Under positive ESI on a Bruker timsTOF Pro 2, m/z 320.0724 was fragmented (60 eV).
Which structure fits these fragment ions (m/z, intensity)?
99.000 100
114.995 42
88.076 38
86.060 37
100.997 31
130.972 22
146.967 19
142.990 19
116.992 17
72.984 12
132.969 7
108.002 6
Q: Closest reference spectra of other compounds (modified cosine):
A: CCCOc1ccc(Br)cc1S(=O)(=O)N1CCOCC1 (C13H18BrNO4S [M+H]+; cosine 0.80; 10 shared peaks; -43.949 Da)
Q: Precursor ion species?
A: [M+H]+
Q: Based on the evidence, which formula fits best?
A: C13H18ClNO4S
Q: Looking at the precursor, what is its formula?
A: C13H19ClNO4S+
Q: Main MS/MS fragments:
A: 146.967 C5H4ClOS+, 130.972 C5H4ClS+, 99.000 C5H4Cl+, 88.076 C4H10NO+, 86.060 C4H8NO+
Q: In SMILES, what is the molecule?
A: CCCOc1ccc(Cl)cc1S(=O)(=O)N1CCOCC1
